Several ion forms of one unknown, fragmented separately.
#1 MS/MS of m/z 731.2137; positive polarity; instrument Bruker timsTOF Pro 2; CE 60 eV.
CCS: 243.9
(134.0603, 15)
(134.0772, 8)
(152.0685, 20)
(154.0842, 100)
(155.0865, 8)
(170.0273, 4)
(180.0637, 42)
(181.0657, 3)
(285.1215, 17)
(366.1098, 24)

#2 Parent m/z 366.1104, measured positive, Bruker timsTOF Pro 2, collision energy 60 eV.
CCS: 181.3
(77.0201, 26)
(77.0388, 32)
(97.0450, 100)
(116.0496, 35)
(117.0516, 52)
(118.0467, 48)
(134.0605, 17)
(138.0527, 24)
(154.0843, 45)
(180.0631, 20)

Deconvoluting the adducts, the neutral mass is 365.1032 from 731.2137 as [2M+H]+; 365.1031 from 366.1104 as [M+H]+.
Question: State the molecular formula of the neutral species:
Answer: C14H18F3N3O3S
Question: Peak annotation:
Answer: from the [2M+H]+ precursor, 180.0637 C7H9F3NO+; 154.0842 C6H11F3N+; 152.0685 C6H9F3N+; 134.0772 C6H10F2N+; 134.0603 C8H8NO+
Question: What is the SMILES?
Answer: NS(=O)(=O)c1cccc(CNC(=O)N2CCC(C(F)(F)F)CC2)c1
